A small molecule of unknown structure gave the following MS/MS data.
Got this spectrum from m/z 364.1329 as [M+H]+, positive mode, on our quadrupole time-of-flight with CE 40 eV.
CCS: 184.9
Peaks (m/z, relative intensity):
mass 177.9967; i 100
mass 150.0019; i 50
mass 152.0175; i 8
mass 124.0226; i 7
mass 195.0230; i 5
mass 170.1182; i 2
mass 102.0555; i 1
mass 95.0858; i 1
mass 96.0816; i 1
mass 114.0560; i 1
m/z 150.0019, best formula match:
C7H4NOS+
MolecularFormula:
C17H21N3O4S
Double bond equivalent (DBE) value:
9
Structure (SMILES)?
COC(=O)N1CCC(C(C)NC(=O)c2cnc(-c3ccco3)s2)CC1
